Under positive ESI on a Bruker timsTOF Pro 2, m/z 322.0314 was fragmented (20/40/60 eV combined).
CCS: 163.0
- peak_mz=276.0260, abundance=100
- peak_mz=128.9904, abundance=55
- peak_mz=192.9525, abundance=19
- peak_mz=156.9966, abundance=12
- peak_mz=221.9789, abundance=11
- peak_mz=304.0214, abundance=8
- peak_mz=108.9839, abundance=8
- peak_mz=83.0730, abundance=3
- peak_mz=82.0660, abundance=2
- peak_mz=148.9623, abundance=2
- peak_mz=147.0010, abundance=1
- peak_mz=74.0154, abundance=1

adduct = [M+H]+
formula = C12H13ClFNO4S
fragments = 304.0214 C12H12ClFNO3S+; 276.0260 C11H12ClFNO2S+; 221.9789 C7H6ClFNO2S+; 192.9525 C6H3ClFO2S+; 128.9904 C6H3ClF+; 108.9839 C6H2Cl+
neutral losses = H2O (water) to 304.0214, CH2O2 (formic acid (or H2O + CO)) to 276.0260
smiles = O=C(O)C1CCCN(S(=O)(=O)c2cc(F)cc(Cl)c2)C1
name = (3S)-1-(3-chloro-5-fluorobenzenesulfonyl)piperidine-3-carboxylic acid
